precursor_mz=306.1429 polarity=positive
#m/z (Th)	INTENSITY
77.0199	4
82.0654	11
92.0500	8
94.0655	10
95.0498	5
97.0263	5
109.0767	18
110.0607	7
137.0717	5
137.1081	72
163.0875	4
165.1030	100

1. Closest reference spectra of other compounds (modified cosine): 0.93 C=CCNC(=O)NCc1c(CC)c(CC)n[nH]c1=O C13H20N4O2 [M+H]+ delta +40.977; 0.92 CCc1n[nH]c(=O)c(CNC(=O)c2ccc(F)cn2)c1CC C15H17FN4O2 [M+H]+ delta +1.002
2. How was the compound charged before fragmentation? [M+H]+
3. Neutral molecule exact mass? 305.1351
4. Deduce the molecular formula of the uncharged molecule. C13H18F3N3O2
5. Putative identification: N-[(5,6-diethyl-3-oxo-2,3-dihydropyridazin-4-yl)methyl]-3,3,3-trifluoro-2-methylpropanamide
6. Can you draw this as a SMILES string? c1(=O)[nH]nc(CC)c(CC)c1CNC(=O)C(C)C(F)(F)F
7. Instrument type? Bruker timsTOF Pro 2
8. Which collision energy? 40 eV
9. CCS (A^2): 163.4
